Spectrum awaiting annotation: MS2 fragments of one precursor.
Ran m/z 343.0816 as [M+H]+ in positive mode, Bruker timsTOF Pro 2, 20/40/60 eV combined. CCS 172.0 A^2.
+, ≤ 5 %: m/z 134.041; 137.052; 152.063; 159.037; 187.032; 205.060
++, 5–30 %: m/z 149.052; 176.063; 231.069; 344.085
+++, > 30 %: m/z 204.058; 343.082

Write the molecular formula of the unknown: C14H10F4N4O2. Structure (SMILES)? FC(F)(F)C(O)Cn1cnc2c(cnn2-c2ccc(F)cc2)c1=O.
